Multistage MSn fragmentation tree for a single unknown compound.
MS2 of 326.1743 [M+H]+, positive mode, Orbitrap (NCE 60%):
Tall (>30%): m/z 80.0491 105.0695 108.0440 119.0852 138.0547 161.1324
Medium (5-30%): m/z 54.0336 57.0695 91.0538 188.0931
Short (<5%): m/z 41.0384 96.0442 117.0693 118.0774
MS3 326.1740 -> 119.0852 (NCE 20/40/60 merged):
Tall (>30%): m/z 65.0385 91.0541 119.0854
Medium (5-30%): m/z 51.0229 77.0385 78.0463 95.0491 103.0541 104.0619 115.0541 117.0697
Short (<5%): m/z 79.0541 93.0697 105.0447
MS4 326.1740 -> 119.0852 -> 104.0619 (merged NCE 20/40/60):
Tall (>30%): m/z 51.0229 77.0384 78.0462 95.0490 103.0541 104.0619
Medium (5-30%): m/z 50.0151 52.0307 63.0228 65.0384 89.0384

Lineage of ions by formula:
C20H24NO3+ -(C11H13NO3)-> C9H11+ -(CH3)-> C8H8+
formula	C20H23NO3
smiles	CC(C)Cc1ccc(C(C)C(=O)Nc2ccc3c(c2)OCO3)cc1
name	N-(1,3-benzodioxol-5-yl)-2-(4-isobutylphenyl)propanamide
